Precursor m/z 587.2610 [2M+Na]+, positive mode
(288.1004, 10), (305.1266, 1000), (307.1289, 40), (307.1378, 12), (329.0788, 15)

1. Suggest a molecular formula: C17H18N2O2
2. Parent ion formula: C34H36N4NaO4+
3. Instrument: Bruker timsTOF Pro 2
4. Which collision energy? stepped 20/40/60 eV
5. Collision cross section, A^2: 250.5
